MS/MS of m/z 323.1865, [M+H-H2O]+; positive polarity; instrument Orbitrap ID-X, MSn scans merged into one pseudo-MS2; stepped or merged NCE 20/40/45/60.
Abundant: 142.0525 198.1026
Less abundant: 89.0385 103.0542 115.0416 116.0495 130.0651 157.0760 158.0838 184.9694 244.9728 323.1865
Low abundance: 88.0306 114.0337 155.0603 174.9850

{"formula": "C19H24N4O2", "smiles": "CC(=O)NC1(C(=O)Nc2cc(C)n(-c3ccccc3)n2)CCCCC1"}
